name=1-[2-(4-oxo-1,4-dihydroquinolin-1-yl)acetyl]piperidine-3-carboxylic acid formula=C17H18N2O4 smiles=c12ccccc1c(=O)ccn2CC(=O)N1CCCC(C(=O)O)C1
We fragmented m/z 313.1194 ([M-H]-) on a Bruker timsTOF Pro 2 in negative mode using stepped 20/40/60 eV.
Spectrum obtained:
102.034 <5>; 128.050 <7>; 128.071 <38>; 144.045 <17>; 157.053 <9>; 158.061 <55>; 184.040 <37>; 269.129 <56>; 313.119 <100>
